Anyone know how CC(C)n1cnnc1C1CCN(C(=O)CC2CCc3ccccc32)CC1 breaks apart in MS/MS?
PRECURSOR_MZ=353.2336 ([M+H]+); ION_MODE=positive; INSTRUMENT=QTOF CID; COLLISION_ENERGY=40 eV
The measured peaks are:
high: 117.070 153.114 195.161
mid: 151.098
low: 115.055 136.087
